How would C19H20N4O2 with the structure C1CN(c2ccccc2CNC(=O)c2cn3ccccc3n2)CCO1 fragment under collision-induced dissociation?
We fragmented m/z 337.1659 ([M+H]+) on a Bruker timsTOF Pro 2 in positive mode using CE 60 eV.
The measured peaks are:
91.054	56
117.045	32
118.066	100
120.081	44
131.073	35
145.040	81
146.097	34
148.113	39
CCS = 179.8
